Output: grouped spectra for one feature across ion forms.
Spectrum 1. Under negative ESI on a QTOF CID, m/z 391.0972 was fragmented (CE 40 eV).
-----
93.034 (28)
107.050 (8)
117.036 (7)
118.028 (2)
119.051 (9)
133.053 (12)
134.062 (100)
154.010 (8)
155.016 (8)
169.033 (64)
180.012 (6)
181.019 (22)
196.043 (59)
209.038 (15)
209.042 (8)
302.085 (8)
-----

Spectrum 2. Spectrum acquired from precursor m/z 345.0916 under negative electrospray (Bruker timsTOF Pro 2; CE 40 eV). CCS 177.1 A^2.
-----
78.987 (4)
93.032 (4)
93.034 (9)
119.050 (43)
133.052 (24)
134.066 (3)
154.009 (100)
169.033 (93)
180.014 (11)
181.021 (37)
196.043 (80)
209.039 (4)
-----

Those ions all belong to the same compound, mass 346.0990 from 391.0972 as [M+HCOO]-; 346.0989 from 345.0916 as [M-H]-.
formula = C17H18N2O4S
fragments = from the [M-H]- precursor, 196.043 C9H10NO2S-, 181.021 C8H7NO2S-, 169.033 C8H9O2S-, 154.009 C7H6O2S-, 119.050 C8H7O-
smiles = CS(=O)(=O)c1ccc(CNC(=O)NC2COc3ccccc32)cc1
